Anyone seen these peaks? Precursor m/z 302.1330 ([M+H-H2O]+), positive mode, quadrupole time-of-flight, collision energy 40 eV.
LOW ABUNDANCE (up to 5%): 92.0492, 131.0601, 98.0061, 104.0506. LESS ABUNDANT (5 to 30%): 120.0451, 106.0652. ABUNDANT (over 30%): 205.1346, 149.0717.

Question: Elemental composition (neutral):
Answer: C16H21N3O2S
Question: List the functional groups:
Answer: amide, alcohol, aniline nitrogen, benzene ring, thiazole
Question: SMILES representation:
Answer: CC(C)(C)NC(=O)c1cccc(NCc2nc(CO)cs2)c1
